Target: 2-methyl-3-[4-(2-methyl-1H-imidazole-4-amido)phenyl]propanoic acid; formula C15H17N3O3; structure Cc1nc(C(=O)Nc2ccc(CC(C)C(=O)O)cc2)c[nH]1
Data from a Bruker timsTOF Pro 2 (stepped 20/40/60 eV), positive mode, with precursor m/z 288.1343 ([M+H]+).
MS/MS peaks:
| mass/charge | Rel. Int. (%) | assignment |
| ---: | ---: | ---: |
| 81.045 | 10 | C4H5N2+ |
| 106.066 | 9 | C7H8N+ |
| 109.040 | 100 | C5H5N2O+ |
| 127.051 | 12 |  |
| 214.098 | 2 | C12H12N3O+ |
| 270.124 | 3 | C15H16N3O2+ |
| 288.135 | 10 | C15H18N3O3+ |
